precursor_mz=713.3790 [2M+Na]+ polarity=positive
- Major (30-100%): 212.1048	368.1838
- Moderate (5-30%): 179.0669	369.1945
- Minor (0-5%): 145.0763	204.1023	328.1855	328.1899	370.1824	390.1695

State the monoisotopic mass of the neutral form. 345.1940. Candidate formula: C20H27NO4. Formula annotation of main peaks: 368.1838 C20H27NNaO4+; 328.1899 C20H26NO3+; 212.1048 C12H15NNaO+. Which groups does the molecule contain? carboxylic acid; amide; benzene ring; morpholine. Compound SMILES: CC(C)CC(CC(=O)O)C(=O)N1CCOC2(CCc3ccccc32)C1. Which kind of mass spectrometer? Bruker timsTOF Pro 2. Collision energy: 60 eV. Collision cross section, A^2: 263.7.
